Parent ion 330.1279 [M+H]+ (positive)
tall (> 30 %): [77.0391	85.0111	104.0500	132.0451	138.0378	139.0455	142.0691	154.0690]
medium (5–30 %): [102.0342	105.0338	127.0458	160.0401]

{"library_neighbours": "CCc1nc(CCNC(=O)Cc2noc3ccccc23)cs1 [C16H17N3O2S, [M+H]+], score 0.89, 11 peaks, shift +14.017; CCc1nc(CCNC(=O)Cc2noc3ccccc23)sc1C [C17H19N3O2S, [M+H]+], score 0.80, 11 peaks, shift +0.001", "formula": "C17H19N3O2S", "fragments": "139.0455 C7H9NS+, 138.0378 C7H8NS+, 77.0391 C6H5+", "diagnostic_ions": "77.0391 = phenyl", "groups": "amide, benzene ring, thiazole", "smiles": "CC(C)c1nc(CCNC(=O)Cc2noc3ccccc23)cs1", "instrument": "Bruker timsTOF Pro 2", "collision_energy": "60 eV", "ccs": "178.3"}
